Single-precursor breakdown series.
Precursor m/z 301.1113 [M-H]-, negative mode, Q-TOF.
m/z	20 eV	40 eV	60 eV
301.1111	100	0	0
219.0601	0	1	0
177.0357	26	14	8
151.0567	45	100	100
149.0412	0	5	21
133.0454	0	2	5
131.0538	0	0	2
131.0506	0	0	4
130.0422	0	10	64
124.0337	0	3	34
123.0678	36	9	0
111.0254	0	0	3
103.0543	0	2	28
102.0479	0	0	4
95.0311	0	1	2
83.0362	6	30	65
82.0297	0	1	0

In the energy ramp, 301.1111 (C15H14FN4O2-) starts as the base peak and 151.0567 (C9H8FO-) ends as it.
- Main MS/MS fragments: 177.0357 C10H6FO2-; 151.0567 C9H8FO-; 149.0412 C9H6FO-; 123.0678 C5H7N4-; 103.0543 C8H7-; 83.0362 C2H3N4-
- Neutral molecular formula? C15H15FN4O2
- Which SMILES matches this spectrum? c1(F)cccc2c1OCCC2C(=O)Nc1nncn1C1CC1
